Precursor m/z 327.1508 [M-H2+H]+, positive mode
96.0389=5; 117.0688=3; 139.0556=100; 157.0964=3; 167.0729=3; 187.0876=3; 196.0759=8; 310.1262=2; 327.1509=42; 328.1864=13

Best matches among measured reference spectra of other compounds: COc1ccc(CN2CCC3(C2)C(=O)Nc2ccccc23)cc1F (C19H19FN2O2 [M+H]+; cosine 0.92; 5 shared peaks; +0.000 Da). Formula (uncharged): C16H22F2N2O3. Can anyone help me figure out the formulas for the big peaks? 139.0556 C8H8FO+. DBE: 6. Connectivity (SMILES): O=C(NCCc1ccc(OC(F)F)cc1)NCC1CCCC1O. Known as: 1-{2-[4-(difluoromethoxy)phenyl]ethyl}-3-{[(1S,2R)-2-hydroxycyclopentyl]methyl}urea. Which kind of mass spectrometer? Bruker timsTOF Pro 2. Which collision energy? 20/40/60 eV combined. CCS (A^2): 178.1.
